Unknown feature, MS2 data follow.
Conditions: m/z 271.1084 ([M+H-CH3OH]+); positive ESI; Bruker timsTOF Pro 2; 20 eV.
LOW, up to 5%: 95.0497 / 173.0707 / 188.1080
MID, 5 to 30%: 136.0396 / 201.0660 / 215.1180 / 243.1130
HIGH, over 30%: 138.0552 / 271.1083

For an [M+H-CH3OH]+ ion, the uncharged species has mass 271.1084 + 31.0189 = 302.1273 Da.
Mass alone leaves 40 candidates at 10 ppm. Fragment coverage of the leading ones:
C9H18N8O2S 0.0 ppm, 90%
C16H18N2O4 +2.3 ppm, 100%
C10H19N6O3P +5.7 ppm, 97%
Result: C16H18N2O4 (+2.3 ppm, RDBE 9). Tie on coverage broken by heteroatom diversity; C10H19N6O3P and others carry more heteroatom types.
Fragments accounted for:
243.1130 C14H15N2O2+, loss of carbon monoxide (CO)
215.1180 C13H15N2O+, loss of C2O2
201.0660 C11H9N2O2+, loss of C4H6O
138.0552 C7H8NO2+, loss of C8H7NO
136.0396 C7H6NO2+, loss of C8H9NO
We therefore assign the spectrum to O=C(OC)c1cc(NC(=O)c2ncoc2C(C)C)ccc1C, a compound of formula C16H18N2O4.
